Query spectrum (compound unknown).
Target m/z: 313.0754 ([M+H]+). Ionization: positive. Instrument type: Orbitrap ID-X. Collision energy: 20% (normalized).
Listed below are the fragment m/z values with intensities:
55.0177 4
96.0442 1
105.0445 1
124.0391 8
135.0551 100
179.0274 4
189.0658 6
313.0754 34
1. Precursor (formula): C15H13N4O2S+
2. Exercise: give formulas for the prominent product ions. 179.0274 C8H7N2OS+, 135.0551 C7H7N2O+, 55.0177 C3H3O+
3. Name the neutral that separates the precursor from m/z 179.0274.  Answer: C7H6N2O
4. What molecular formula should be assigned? C15H12N4O2S
5. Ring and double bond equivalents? 12
6. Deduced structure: O=C(c1cccnc1)N1CC(c2nc(-c3ccsc3)no2)C1
